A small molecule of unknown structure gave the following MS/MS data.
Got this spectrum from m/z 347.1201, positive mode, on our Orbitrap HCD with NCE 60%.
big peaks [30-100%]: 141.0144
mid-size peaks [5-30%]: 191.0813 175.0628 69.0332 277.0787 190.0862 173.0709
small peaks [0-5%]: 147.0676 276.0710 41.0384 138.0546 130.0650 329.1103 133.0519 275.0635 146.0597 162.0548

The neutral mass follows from [M+H]+ as 347.1201 - 1.0073 = 346.1128 Da.
Within 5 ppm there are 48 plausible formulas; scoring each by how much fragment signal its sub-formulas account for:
C18H16F2N2O3 -0.2 ppm, 100%
C13H17ClF2N6O +2.3 ppm, 100%
C11H13F3N8O2 +4.2 ppm, 99%
Tie-break: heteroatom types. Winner C18H16F2N2O3 (-0.2 ppm, RDBE 11); runner-up C13H17ClF2N6O needs more element kinds.
Taking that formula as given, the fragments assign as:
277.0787 C14H11F2N2O2+, loss of C4H6O
276.0710 C14H10F2N2O2+, loss of C4H7O
191.0813 C10H11N2O2+, loss of C8H6F2O
190.0862 C11H12NO2+, loss of C7H5F2NO
175.0628 C10H9NO2+, loss of C8H8F2NO
173.0709 C10H9N2O+, loss of C8H8F2O2
147.0676 C9H9NO+, loss of C9H8F2NO2
141.0144 C7H3F2O+, loss of C11H14N2O2
69.0332 C4H5O+, loss of C14H12F2N2O2
Structural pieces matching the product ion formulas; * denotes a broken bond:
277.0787 *N(*)c1cc(NC(=O)c2c(F)cccc2F)ccc1OC
276.0710 *N(*)c1cc(NC(=O)c2c(F)cccc2F)ccc1OC
191.0813 *Nc1ccc(O*)c(N2CCCC2=O)c1
190.0862 *c1ccc(OC)c(N2CCCC2=O)c1
What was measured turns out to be COc1ccc(NC(=O)c2c(F)cccc2F)cc1N1CCCC1=O, i.e. C18H16F2N2O3.
